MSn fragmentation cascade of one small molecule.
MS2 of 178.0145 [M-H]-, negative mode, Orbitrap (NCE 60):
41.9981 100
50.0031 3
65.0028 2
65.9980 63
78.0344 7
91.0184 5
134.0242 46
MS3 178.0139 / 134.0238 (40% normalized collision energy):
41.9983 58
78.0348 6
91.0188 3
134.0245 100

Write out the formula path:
C8H4NO4-, minus CO2 gives C7H4NO2-
{"formula": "C8H5NO4", "smiles": "O=C(O)c1ccc2[nH]c(=O)oc2c1"}
